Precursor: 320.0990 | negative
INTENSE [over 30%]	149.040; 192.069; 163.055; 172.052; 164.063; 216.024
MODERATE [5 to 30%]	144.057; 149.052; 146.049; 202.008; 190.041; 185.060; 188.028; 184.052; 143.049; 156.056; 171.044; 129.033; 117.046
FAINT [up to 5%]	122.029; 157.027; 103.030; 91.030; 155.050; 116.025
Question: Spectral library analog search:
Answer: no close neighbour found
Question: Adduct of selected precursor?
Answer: [M-H]-
Question: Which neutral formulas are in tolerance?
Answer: C15H22Cl2FNO (+0.1 ppm), C8H15F4N5O4 (+0.8 ppm), C14H16FN5OS (+1.0 ppm), C11H17ClF5N3 (+9.8 ppm); 51 CHNOPSFCl formulas within 10 ppm
Question: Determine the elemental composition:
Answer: C14H16FN5OS
Question: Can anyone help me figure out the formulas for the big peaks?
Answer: 192.069 C8H7FN5-, 144.057 C8H6N3-
Question: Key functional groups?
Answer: amide; thioether; benzene ring; aryl fluoride
Question: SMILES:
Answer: C=C(C)CSCC(=O)Nc1cc(-n2nnnc2C)ccc1F
Question: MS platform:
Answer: Bruker timsTOF Pro 2
Question: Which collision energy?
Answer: 40 eV
Question: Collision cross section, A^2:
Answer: 174.3
